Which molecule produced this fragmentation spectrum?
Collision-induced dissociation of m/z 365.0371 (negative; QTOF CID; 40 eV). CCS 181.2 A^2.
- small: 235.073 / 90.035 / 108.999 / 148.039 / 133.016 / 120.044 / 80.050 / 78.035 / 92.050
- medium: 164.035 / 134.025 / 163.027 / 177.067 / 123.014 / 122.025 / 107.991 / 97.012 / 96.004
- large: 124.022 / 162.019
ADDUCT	[M-H]-
NEUTRAL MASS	366.0441
PRECURSOR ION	C16H14ClN2O4S-
FRAGMENTS	177.067 C9H9N2O2-, 164.035 C8H6NO3-, 162.019 C8H4NO3-, 134.025 C7H4NO2-, 124.022 C6H6NS-, 122.025 C6H4NO2-, 107.991 C5H2NS-, 97.012 C5H5S-
FORMULA	C16H15ClN2O4S
RDBE	10
GROUPS	amide; lactam; benzene ring; thiophene; aryl chloride
SMILES	CN(Cc1ccc(Cl)s1)C(=O)COc1cccc2c1NC(=O)CO2
